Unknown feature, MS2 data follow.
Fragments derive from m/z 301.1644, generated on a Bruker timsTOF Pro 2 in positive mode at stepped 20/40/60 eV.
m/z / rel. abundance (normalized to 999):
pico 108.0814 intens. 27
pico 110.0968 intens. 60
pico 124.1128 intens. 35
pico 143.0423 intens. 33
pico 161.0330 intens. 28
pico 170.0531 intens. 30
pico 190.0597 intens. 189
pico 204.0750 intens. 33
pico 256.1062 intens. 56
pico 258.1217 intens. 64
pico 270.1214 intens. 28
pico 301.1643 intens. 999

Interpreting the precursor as [M+H]+ gives M = 301.1644 - 1.0073, i.e. 300.1571 Da.
Q: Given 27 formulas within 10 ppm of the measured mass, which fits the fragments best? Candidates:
C9H17FN10O +0.1 ppm, 89%
C9H25FN6S2 +1.7 ppm, 79%
C14H19F3N4 +3.1 ppm, 100%
C12H16N10 +3.9 ppm, 89%
C8H21FN6O5 +4.6 ppm, 73%
For C14H19F3N4, m/z 143.0423 corresponds to C6H5F2N2+; C12H16N10 offers no such fragment.
The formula C14H19F3N4 best accounts for the observed fragments, at +3.1 ppm and RDBE 6.
Fragment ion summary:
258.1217 C12H15F3N3+, loss of C2H5N
256.1062 C12H13F3N3+, loss of C2H7N
204.0750 C8H9F3N3+, loss of C6H11N
190.0597 C7H7F3N3+, loss of C7H13N
143.0423 C6H5F2N2+, loss of C8H15FN2
124.1128 C8H14N+, loss of C6H6F3N3
110.0968 C7H12N+, loss of C7H8F3N3
Substructures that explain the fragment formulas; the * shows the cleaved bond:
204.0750 *CN(C*)c1nc(C)cc(C(F)(F)F)n1
124.1128 *CC1CCN(C)CC1C*
Result: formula C14H19F3N4, SMILES Cc1cc(C(F)(F)F)nc(N2CC3CCN(C)CC3C2)n1
